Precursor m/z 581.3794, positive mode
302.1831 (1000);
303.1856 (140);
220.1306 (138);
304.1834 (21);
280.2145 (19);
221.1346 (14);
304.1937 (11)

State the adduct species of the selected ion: [2M+Na]+
Candidate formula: C15H25N3O2
Precursor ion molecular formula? C30H50N6NaO4+
Which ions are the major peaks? 220.1306 C11H19NNaO2+
Which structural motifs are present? amide, pyrazole
Identify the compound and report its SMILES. Cc1cnn(CCC(=O)N(C(C)C)C2CCOCC2)c1
Which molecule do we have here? 3-(4-methyl-1H-pyrazol-1-yl)-N-(oxan-4-yl)-N-(propan-2-yl)propanamide
MS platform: Bruker timsTOF Pro 2
CE: 60 eV
Collision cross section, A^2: 237.4
